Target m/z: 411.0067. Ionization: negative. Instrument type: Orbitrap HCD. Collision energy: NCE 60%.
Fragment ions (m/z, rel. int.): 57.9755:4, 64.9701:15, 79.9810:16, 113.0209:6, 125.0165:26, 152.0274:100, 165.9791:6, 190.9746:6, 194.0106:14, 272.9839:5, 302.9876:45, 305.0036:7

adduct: [M-H]-
neutral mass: 412.0141
precursor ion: C17H16ClN2O2S3-
fragments: 152.0274 C8H7ClN-; 125.0165 C7H6Cl-; 79.9810 H2NO2S-
formula: C17H17ClN2O2S3
rdbe: 10
groups: sulfonamide; benzene ring; thiophene; thiazole; aryl chloride
smiles: Cc1sc(-c2nc(C)cs2)cc1S(=O)(=O)NCCc1ccc(Cl)cc1
